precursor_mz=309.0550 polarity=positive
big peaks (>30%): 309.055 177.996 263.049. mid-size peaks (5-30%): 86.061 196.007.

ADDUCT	[M+H]+
CANDIDATE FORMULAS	C13H10ClFN4O2 (+0.3 ppm), C13H12N2O5S (+3.3 ppm), C13H12F4O2S (-5.5 ppm), C10H16N2O5S2 (-7.6 ppm); 83 CHNOPSFCl formulas within 10 ppm
FORMULA	C13H12N2O5S
FRAGMENTS	263.049 C12H11N2O3S+; 196.007 C8H6NO3S+; 177.996 C8H4NO2S+; 86.061 C4H8NO+
SMILES	O=C(O)C1CN(C(=O)c2csc(-c3ccoc3)n2)CCO1
NAME	4-[2-(furan-3-yl)-1,3-thiazole-4-carbonyl]morpholine-2-carboxylic acid
INSTRUMENT	Bruker timsTOF Pro 2
COLLISION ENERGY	20 eV
CCS	164.0
